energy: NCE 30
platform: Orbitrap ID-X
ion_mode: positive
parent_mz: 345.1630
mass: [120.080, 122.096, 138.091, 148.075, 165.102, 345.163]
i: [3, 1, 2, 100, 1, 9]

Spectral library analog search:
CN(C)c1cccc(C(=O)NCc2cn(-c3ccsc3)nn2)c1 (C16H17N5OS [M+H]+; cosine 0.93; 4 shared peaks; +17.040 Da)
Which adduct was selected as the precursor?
[M+H]+
What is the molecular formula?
C19H24N2O2S
Top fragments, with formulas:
148.075 C9H10NO+, 120.080 C8H10N+
List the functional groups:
amide, aniline nitrogen, benzene ring, thiophene
Tentative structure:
CN(C)c1cccc(C(=O)NCC2(c3ccsc3)CCOCC2)c1
